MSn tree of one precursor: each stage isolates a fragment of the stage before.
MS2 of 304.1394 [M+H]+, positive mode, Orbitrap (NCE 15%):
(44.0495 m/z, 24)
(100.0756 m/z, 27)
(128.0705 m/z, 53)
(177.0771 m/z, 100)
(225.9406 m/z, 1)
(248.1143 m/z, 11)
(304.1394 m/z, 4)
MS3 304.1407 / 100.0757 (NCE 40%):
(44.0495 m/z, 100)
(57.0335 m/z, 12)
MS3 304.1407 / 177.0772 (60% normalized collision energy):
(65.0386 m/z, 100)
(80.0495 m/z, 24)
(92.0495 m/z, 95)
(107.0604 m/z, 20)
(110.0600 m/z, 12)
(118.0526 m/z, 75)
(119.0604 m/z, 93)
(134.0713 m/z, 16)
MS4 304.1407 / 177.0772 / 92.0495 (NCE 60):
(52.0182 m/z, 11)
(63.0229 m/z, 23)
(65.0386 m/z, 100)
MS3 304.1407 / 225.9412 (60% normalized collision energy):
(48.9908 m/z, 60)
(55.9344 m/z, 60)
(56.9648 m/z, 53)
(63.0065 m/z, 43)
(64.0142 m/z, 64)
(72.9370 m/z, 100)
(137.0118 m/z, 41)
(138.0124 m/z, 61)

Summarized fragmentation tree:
C14H18N5O3+, minus C9H8N4O2 gives C5H10NO+
C14H18N5O3+, minus C6H9NO2 gives C8H9N4O+, minus C2H3N3O gives C6H6N+
formula: C14H17N5O3
smiles: CCC(=O)NC(C)C(=O)Nc1cccc(-c2n[nH]c(=O)[nH]2)c1
